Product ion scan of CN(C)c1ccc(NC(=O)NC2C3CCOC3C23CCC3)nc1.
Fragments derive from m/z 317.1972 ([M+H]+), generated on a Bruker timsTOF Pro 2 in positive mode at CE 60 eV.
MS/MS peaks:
[77.040] 30 = C6H5+;
[79.043] 22 = C5H5N+;
[79.055] 25 = C6H7+;
[91.055] 31 = C7H7+;
[92.051] 16 = C6H6N+;
[93.058] 19 = C6H7N+;
[94.066] 32 = C6H8N+;
[95.061] 39 = C5H7N2+;
[106.054] 52 = C6H6N2+;
[109.077] 30 = C6H9N2+;
[121.077] 100 = C7H9N2+;
[122.073] 62 = C6H8N3+;
[123.080] 46 = C8H11O+;
[136.088] 68 = C7H10N3+;
[138.104] 90 = C7H12N3+;
[164.083] 70 = C8H10N3O+
CCS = 177.9
